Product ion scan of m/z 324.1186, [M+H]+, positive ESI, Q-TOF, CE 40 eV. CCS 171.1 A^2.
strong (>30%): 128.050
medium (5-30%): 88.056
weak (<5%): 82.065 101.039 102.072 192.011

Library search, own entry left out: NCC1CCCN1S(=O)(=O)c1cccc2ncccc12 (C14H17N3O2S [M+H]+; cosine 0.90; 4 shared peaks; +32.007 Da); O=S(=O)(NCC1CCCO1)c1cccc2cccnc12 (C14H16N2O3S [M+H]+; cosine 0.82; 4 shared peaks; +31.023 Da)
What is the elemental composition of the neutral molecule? C15H18FN3O2S
What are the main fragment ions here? 128.050 C9H6N+; 88.056 C4H7FN+
Proposed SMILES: CNCC1CC(F)CN1S(=O)(=O)c1cccc2ncccc12
